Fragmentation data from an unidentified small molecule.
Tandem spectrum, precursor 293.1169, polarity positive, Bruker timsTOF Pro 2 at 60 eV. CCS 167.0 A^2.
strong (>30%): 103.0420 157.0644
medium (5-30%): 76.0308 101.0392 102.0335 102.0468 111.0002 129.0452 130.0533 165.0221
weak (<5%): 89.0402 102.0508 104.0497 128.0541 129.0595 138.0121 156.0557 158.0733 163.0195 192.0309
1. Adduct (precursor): [M+H]+
2. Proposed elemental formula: C14H17ClN4O
3. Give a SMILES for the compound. OCCC1CN(Cc2ccc(Cl)cc2-n2cncn2)C1
